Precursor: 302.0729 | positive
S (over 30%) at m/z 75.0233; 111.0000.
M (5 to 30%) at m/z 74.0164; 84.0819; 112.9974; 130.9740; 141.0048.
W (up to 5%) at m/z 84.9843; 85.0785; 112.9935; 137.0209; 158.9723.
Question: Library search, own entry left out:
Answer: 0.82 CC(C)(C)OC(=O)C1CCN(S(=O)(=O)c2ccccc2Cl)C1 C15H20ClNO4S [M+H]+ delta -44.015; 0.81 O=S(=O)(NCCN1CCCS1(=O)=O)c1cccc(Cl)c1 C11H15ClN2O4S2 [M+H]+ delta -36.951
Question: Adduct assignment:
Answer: [M+NH4]+
Question: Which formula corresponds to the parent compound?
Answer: C12H13ClN2O2S
Question: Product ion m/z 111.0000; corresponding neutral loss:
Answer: C6H13N3O2S
Question: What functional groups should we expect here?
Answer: nitrile, sulfonamide, benzene ring, aryl chloride
Question: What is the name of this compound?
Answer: 2-chloro-N-(1-cyanocyclobutyl)-N-methylbenzene-1-sulfonamide
Question: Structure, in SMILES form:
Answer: CN(C1(C#N)CCC1)S(=O)(=O)c1ccccc1Cl
Question: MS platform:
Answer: Bruker timsTOF Pro 2
Question: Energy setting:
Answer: 60 eV
Question: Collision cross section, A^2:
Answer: 165.2
